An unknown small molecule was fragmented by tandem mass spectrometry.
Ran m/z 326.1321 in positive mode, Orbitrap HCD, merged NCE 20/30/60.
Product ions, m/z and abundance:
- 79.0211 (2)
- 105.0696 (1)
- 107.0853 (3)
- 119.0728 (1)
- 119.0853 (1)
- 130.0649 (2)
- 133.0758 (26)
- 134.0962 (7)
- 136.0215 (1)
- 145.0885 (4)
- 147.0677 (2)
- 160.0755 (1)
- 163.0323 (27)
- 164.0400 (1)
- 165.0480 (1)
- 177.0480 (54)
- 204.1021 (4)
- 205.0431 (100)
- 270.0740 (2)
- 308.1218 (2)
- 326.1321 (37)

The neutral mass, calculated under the [M+H]+ assumption, is 326.1321 - 1.0073 = 325.1248 Da.
Elemental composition C18H19N3OS (-0.2 ppm, RDBE 11), picked from 20 formulas within 5 ppm.
With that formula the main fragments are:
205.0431 C10H9N2OS+, loss of C8H11N
177.0480 C9H9N2S+, loss of C9H11NO
163.0323 C8H7N2S+, loss of C10H13NO
134.0962 C9H12N+, loss of C9H8N2OS
133.0758 C8H9N2+, loss of C10H11NOS
Annotation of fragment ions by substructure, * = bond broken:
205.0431 *C(=O)CSc1nc2ccc(C)cc2[nH]1
177.0480 *CSc1nc2ccc(C)cc2[nH]1
163.0323 *Sc1nc2ccc(C)cc2[nH]1
133.0758 *c1nc2ccc(C)cc2[nH]1
The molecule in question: N-(3,4-dimethylphenyl)-2-[(5-methyl-1H-benzimidazol-2-yl)sulfanyl]acetamide (C18H19N3OS), SMILES Cc1ccc2nc(SCC(=O)Nc3ccc(C)c(C)c3)[nH]c2c1.
